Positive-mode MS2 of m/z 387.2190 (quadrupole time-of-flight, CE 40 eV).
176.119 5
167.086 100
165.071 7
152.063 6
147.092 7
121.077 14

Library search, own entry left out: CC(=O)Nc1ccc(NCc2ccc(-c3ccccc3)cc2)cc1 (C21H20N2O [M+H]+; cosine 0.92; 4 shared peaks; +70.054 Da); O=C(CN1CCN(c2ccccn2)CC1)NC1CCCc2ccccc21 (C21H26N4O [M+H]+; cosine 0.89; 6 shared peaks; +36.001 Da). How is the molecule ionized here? [M+H]+. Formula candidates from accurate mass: C11H25F3N10O2 (+0.8 ppm), C24H26N4O (+2.7 ppm), C17H35FO6S (-5.5 ppm), C21H32F2O2S (+6.8 ppm); 65 CHNOPSFCl formulas within 10 ppm. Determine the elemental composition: C24H26N4O. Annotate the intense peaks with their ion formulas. 176.119 C10H14N3+; 167.086 C13H11+; 165.071 C13H9+; 147.092 C9H11N2+; 121.077 C7H9N2+. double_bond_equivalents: 14. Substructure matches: amide, tertiary amine, benzene ring, pyridine, piperazine. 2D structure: O=C(CN1CCN(c2ccccn2)CC1)NC(c1ccccc1)c1ccccc1.
